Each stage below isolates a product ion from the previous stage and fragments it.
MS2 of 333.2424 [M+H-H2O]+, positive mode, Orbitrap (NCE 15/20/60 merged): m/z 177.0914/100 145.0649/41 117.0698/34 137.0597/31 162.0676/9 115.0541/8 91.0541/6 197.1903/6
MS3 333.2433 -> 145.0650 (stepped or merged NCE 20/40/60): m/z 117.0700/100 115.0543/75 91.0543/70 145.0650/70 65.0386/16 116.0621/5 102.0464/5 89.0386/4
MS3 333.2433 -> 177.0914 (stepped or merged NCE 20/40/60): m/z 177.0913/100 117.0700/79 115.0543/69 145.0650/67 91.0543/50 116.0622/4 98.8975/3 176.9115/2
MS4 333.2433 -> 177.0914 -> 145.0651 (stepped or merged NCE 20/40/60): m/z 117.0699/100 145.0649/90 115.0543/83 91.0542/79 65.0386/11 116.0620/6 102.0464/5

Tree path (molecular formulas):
C21H33O3+ -(C11H24O2)-> C10H9O+
C21H33O3+ -(C10H20O)-> C11H13O2+ -(CH4O)-> C10H9O+
{"formula": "C21H34O4", "np_class": "Polyketides / Aromatic polyketides / Catechols with side chains", "smiles": "CCCCCCCCCC(O)CC(=O)CCc1ccc(O)c(OC)c1", "name": "10-Gingerol", "main_genus": "Zingiber"}
